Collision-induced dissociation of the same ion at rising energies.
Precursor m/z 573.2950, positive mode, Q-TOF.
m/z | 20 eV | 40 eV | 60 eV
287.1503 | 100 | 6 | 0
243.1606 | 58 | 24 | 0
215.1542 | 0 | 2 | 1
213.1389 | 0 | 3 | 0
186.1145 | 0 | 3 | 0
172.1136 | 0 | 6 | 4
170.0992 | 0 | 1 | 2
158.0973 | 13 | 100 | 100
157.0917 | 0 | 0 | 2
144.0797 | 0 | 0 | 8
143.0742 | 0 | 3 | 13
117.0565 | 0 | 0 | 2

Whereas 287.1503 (C15H19N4O2+) is the most intense fragment under gentle conditions, 158.0973 (C11H12N+) prevails under harsh ones.
adduct	[2M+H]+
fragments	287.1503 C15H19N4O2+; 243.1606 C14H19N4+; 158.0973 C11H12N+; 143.0742 C10H9N+
formula	C15H18N4O2
smiles	CCN1CCc2c(cccc2-n2nnc(C(=O)O)c2C)C1
